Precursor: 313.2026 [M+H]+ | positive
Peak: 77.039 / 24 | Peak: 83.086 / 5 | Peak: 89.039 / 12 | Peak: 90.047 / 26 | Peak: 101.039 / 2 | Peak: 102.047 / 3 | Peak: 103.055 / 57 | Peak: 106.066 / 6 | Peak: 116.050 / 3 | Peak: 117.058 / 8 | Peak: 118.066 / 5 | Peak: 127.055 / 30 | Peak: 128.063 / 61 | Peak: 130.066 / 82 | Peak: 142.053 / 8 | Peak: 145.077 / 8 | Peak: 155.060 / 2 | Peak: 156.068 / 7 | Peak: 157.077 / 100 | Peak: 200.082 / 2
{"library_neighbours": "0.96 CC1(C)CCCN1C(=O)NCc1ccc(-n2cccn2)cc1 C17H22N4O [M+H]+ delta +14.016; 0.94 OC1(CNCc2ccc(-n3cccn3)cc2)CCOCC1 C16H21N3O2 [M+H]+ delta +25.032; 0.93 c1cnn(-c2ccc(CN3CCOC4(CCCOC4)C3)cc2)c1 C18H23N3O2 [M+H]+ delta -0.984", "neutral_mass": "312.1950", "formula": "C18H24N4O", "fragments": "157.077 C10H9N2+, 156.068 C10H8N2+, 145.077 C9H9N2+, 142.053 C9H6N2+, 117.058 C8H7N+, 90.047 C7H6+, 89.039 C7H5+, 77.039 C6H5+", "diagnostic_ions": "77.039 = phenyl", "smiles": "CN(C(=O)NCc1ccc(-n2cccn2)cc1)C1CCCCC1", "instrument": "Bruker timsTOF Pro 2", "collision_energy": "60 eV", "ccs": "183.6"}
